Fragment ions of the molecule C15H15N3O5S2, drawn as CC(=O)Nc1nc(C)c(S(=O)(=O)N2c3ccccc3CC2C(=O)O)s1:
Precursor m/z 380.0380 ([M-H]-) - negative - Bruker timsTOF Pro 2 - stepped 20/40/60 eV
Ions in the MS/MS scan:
mz,intensity,formula
70.997,2,
83.026,7,
116.051,10,C8H6N-
118.066,7,C8H8N-
155.028,8,C6H7N2OS-
162.056,100,C9H8NO2-
218.991,3,C6H7N2O3S2-
316.077,6,
380.038,10,C15H14N3O5S2-
Collision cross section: 179.1
